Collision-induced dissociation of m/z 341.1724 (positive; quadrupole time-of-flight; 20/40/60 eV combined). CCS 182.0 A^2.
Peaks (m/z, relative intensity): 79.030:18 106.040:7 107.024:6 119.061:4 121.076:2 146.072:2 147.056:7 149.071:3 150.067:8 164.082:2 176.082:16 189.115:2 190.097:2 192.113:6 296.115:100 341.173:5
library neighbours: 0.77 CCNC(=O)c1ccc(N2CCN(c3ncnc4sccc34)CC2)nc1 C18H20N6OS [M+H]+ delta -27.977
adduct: [M+H]+
neutral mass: 340.1648
candidate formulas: C15H29ClO6 (-0.4 ppm), C17H20N6O2 (+1.0 ppm), C12H21ClN10 (+3.5 ppm); 47 CHNOPSFCl formulas within 10 ppm
formula: C17H20N6O2
groups: amide, pyridine, piperazine
smiles: CCNC(=O)c1ccc(N2CCN(C(=O)c3cnccn3)CC2)nc1
name: N-ethyl-6-[4-(pyrazine-2-carbonyl)piperazin-1-yl]pyridine-3-carboxamide
